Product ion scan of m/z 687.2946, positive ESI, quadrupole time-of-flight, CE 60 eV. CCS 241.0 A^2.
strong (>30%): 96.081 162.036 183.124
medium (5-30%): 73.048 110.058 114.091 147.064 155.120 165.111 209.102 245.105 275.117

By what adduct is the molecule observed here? [2M+H]+
MolecularFormula: C17H18FN5O2
Predicted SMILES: O=C(c1cc2cc(F)ccc2[nH]1)N1CCCC(O)(Cn2ccnn2)C1
